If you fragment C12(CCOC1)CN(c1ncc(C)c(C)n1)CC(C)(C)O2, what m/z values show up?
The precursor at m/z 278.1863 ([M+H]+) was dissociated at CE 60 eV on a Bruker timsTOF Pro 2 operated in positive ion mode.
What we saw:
Product m/z: 80.0503 82.0661 91.0548 94.0659 107.0609 109.0763 124.0875 135.0921 136.0874 146.0842 148.0875 160.0882 161.0976 162.1030 174.1030 176.1184 190.1341
Rel. Int.: 0.51 0.10 0.10 0.22 1.00 0.17 0.46 0.09 0.68 0.11 0.43 0.32 0.27 0.68 0.55 0.11 0.12
ion: [C5H6N+] [C5H8N+] [C7H7+] [C6H8N+] [C6H7N2+] [C6H9N2+] [C6H10N3+] [C8H11N2+] [C7H10N3+] [C9H10N2+] [C8H10N3+] [C9H10N3+] - [C9H12N3+] [C10H12N3+] [C10H14N3+] [C11H16N3+]
